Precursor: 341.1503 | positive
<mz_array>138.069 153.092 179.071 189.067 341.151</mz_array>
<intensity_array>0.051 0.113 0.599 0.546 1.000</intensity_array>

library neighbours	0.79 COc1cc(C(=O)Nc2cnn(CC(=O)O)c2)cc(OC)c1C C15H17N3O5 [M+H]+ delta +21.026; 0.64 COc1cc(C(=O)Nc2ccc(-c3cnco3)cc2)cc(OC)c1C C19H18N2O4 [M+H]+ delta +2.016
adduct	[M+H]+
candidate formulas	C19H20N2O4 (+2.1 ppm), C14H21ClN6O2 (+4.6 ppm), C10H25N6O3PS (-4.8 ppm), C13H29N2O2PS2 (+6.5 ppm), C14H26F2N2OS2 (-7.2 ppm); 61 CHNOPSFCl formulas within 10 ppm
formula	C19H20N2O4
fragments	189.067 C10H9N2O2+; 179.071 C10H11O3+; 153.092 C9H13O2+; 138.069 C8H10O2+
smiles	COc1cc(C)c(C(=O)Nc2ccc3c(c2)C(=O)NCC3)cc1OC
instrument	Bruker timsTOF Pro 2
collision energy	20 eV
ccs	191.0
